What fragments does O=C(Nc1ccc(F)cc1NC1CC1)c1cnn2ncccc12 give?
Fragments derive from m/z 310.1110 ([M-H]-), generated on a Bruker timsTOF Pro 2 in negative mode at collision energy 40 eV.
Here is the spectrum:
- 90.035; 60 "C6H4N-"
- 118.041; 999 "C6H4N3-"
- 135.037; 201 "C7H4FN2-"
- 148.045; 41 "C8H5FN2-"
- 150.023; 145
- 151.031; 42 "C7H4FN2O-"
- 163.031; 31 "C8H4FN2O-"
- 163.068; 169 "C9H8FN2-"
- 191.062; 25
CCS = 173.8
